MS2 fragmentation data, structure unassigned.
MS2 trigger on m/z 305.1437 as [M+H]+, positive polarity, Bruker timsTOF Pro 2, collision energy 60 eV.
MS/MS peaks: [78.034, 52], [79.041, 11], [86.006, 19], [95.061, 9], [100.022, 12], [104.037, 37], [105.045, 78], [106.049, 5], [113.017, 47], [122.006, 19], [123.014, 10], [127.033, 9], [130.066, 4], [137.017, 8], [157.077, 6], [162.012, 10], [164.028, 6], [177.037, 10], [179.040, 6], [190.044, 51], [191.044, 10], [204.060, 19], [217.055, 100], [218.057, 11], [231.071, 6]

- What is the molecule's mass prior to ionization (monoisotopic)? 304.1358
- Annotated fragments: 217.055 C10H9N4S+; 190.044 C9H8N3S+; 162.012 C7H4N3S+; 137.017 C6H5N2S+; 78.034 C5H4N+
- What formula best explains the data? C15H20N4OS
- Degree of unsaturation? 8
- What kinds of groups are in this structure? aniline nitrogen, pyridine, morpholine
- Molecular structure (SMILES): CC1(C)CN(c2nnc(-c3ccccn3)s2)CC(C)(C)O1
